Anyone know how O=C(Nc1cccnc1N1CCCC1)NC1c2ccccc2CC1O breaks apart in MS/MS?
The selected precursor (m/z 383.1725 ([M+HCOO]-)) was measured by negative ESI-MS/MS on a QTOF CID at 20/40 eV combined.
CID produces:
- STRONG (over 30%): 174.054 [C10H8NO2-]
- MEDIUM (5 to 30%): 174.070,162.105 [C9H12N3-]
Ion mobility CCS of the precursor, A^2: 194.2
